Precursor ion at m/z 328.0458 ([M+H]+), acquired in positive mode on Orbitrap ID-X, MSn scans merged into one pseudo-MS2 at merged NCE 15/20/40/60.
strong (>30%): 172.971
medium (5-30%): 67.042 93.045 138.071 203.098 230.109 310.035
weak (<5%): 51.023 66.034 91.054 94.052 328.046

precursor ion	C13H16BrFN3O+
fragments	310.035 C13H14BrFN3+, 230.109 C13H13FN3+, 172.971 C5H6BrN2+, 138.071 C8H9FN+, 94.052 C5H6N2+, 93.045 C5H5N2+, 91.054 C7H7+, 66.034 C4H4N+
diagnostic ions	91.054 = benzyl/tropylium
formula	C13H15BrFN3O
smiles	Cn1ncc(Br)c1CNCC(O)c1ccccc1F
